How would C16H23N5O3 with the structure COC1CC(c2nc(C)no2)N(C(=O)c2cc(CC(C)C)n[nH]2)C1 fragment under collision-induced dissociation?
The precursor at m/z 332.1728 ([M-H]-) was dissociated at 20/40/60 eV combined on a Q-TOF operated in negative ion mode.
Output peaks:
66.0353:3 / 91.0309:4 / 105.0459:6 / 109.0407:7 / 123.0567:7 / 123.0931:58 / 137.0725:28 / 148.0876:6 / 150.0671:3 / 166.0986:21 / 167.0825:7 / 188.1195:40 / 216.1144:72 / 248.1408:32 / 300.1459:16 / 332.1734:100
CCS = 189.3
